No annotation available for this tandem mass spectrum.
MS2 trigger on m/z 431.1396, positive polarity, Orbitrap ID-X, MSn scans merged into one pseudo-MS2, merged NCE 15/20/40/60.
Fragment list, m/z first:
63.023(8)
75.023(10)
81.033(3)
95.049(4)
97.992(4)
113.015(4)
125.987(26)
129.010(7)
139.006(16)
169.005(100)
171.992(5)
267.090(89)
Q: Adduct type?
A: [M+H]+
Q: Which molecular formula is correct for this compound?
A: C20H20ClFN6O2
Q: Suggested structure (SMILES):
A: COc1ccc(Cl)cc1C(=O)N1CCN(Cc2nnnn2-c2cccc(F)c2)CC1
